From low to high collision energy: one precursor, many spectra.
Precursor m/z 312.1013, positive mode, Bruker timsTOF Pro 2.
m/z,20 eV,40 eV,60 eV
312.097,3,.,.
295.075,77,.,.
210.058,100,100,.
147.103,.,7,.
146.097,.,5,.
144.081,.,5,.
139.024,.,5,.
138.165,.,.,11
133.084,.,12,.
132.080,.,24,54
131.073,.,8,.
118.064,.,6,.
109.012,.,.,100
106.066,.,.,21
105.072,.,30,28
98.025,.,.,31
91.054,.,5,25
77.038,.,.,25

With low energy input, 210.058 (C10H12NO2S+) is the prominent product ion; with high energy input, 109.012 (C6H5S+) is.
Q: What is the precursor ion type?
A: [M+H]+
Q: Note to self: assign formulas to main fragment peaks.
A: 295.075 C13H15N2O4S+; 210.058 C10H12NO2S+; 132.080 C9H10N+; 109.012 C6H5S+; 106.066 C7H8N+; 98.025 C4H4NO2+; 91.054 C7H7+; 77.038 C6H5+
Q: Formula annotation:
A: C13H17N3O4S
Q: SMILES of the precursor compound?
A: c1ccc2c(c1)S(=O)(=O)CCN(CCC(=O)NC(N)=O)C2
Q: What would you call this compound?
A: [3-(1,1-dioxo-2,3,4,5-tetrahydro-1lambda6,4-benzothiazepin-4-yl)propanoyl]urea
